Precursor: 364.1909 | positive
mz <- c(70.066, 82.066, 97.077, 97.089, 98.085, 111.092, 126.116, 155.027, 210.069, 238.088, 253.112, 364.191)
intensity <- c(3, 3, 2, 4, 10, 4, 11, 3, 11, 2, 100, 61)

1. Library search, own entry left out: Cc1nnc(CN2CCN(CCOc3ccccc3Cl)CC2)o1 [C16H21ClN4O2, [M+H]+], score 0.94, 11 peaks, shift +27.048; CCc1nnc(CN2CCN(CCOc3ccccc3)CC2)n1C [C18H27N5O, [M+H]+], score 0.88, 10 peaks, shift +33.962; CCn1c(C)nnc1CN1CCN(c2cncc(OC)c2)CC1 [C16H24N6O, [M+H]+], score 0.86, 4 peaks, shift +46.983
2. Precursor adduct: [M+H]+
3. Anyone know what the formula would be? C18H26ClN5O
4. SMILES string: CCn1c(C)nnc1CN1CCN(CCOc2ccccc2Cl)CC1
5. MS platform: Bruker timsTOF Pro 2
6. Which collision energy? stepped 20/40/60 eV
7. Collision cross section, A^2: 180.3
